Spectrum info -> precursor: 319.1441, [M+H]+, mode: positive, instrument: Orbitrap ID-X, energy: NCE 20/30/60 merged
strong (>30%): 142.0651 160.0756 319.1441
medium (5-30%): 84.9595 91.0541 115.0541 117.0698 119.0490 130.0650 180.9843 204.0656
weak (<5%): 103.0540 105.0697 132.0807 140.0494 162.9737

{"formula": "C20H18N2O2", "smiles": "c1(C(=O)N2CCc3ccccc3C2)cc(-c2ccc(C)cc2)on1"}
